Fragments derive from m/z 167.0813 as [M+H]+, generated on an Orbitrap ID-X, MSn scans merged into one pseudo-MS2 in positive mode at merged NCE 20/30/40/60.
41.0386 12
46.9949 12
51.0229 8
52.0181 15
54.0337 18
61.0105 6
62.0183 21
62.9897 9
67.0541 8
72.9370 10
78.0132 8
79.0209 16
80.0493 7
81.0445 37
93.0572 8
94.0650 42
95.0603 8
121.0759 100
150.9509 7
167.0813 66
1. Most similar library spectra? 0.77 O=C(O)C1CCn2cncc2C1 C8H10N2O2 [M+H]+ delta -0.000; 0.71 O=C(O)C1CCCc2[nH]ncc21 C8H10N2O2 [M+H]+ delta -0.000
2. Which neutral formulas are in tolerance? C8H10N2O2 (-1.2 ppm)
3. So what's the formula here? C8H10N2O2
4. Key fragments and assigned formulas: 121.0759 C7H9N2+; 95.0603 C5H7N2+; 93.0572 C6H7N+; 81.0445 C4H5N2+; 52.0181 C3H2N+; 41.0386 C3H5+
5. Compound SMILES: c1(C2CC2)ccn(CC(=O)O)n1
